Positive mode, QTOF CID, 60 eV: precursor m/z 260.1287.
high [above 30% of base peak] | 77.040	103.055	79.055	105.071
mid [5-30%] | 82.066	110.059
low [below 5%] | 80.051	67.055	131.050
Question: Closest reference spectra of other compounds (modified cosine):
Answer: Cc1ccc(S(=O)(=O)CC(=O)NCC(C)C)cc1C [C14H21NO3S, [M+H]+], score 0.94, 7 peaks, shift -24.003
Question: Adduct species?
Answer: [M+H-CH3OH]+
Question: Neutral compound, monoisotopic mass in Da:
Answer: 291.1471
Question: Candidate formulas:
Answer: C16H21NO4 (+2.0 ppm), C14H26FNS2 (-4.9 ppm), C10H22N5O3P (+5.5 ppm), C6H20ClF2N9 (-7.5 ppm), C16H22ClN3 (-8.9 ppm); 17 CHNOPSFCl formulas within 10 ppm
Question: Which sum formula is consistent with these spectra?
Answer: C16H21NO4
Question: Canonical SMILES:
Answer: COCc1cccc(CC(=O)N2CCCC2CC(=O)O)c1
